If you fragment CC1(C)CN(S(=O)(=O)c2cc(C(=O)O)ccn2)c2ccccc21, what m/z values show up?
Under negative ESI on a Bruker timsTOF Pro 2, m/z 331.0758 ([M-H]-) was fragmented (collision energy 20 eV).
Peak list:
picco 210.0592 int. 1000
picco 287.0865 int. 229
picco 146.0974 int. 219
picco 331.0767 int. 126
picco 223.1249 int. 30
CCS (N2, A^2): 178.5
